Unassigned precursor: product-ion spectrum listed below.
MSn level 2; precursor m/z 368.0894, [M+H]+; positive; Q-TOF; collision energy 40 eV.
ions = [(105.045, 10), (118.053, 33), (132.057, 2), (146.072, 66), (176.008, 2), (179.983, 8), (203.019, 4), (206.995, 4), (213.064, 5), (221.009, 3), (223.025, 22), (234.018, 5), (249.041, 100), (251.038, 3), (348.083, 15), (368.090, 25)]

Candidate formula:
C16H13ClF3N5
SMILES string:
N#Cc1cc(N2CCN(c3ncc(C(F)(F)F)cc3Cl)CC2)ccn1
